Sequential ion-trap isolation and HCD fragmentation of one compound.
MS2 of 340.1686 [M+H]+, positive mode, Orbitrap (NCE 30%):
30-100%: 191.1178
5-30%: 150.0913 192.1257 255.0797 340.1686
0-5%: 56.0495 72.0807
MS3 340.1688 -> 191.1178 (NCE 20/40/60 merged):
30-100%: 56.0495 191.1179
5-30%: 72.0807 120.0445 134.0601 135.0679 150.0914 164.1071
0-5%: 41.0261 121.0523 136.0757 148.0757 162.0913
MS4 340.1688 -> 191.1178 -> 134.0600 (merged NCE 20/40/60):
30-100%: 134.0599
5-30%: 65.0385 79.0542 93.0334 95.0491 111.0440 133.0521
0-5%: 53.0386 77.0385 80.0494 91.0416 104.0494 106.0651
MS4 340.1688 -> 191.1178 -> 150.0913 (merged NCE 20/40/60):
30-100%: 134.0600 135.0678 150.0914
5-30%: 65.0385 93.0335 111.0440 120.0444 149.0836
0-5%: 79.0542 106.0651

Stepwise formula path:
C16H26N3O3S+ -(C5H11NO2S)-> C11H15N2O+ -(C3H7N)-> C8H8NO+
C16H26N3O3S+ -(C5H11NO2S)-> C11H15N2O+ -(C2H3N)-> C9H12NO+
formula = C16H25N3O3S
smiles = COc1ccccc1N1CCN(S(=O)(=O)N2CCC(C)C2)CC1
